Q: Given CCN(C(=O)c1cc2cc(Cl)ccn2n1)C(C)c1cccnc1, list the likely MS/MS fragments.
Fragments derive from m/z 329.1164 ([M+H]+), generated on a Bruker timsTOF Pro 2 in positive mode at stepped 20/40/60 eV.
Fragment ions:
77.040, 34 <C6H5+>
78.035, 54 <C5H4N+>
79.056, 23
93.058, 22 <C6H7N+>
106.066, 902 <C7H8N+>
108.082, 53 <C7H10N+>
116.038, 66
123.996, 168
151.007, 222 <C7H4ClN2+>
178.018, 143 <C8H5ClN3+>
179.002, 999 <C8H4ClN2O+>
206.049, 32 <C10H9ClN3+>
224.060, 739 <C10H11ClN3O+>
329.117, 96 <C17H18ClN4O+>
